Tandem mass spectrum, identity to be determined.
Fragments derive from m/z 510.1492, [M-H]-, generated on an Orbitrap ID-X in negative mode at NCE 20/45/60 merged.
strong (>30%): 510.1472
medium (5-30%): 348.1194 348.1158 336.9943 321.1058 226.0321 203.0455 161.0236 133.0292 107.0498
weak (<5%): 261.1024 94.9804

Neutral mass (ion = [M-H]-): 510.1492 + 1.0073 = 511.1565 Da.
5 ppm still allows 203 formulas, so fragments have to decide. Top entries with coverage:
C21H26F5N3O4S +0.1 ppm, 94%
C29H25N3O4S -0.2 ppm, 100%
C19H23F2N9O4S +0.6 ppm, 94%
Most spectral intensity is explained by C29H25N3O4S; it sits at -0.2 ppm with RDBE 19.
Peak-by-peak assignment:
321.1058 C19H17N2OS-, loss of C10H7NO3
226.0321 C13H8NOS-, loss of C16H16N2O3
133.0292 C8H5O2-, loss of C21H19N3O2S
107.0498 C7H7O-, loss of C22H17N3O3S
Substructure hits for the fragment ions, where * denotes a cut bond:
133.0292 *Cc1ccc2c(c1)OCO2
107.0498 *C(=O)c1ccccc1*
With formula C29H25N3O4S, the structure that explains the spectrum is Cc1ccccc1C(=O)N1CCc2cc(-c3nc(NC(=O)Cc4ccc5c(c4)OCO5)sc3C)ccc21.
